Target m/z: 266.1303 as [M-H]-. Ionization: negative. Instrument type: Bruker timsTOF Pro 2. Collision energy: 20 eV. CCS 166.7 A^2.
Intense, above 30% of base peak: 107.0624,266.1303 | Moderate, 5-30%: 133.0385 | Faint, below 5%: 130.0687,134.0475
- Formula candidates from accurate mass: C16H17N3O (+1.6 ppm), C13H18FN3O2 (-2.7 ppm), C11H17F4N3 (+6.4 ppm), C9H14FN9 (+7.3 ppm); 12 CHNOPSFCl formulas within 10 ppm
- Assigned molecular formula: C16H17N3O
- For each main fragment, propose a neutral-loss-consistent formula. 107.0624 C6H7N2-
- Please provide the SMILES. Cc1ccncc1NC(=O)N1CCc2ccccc2C1
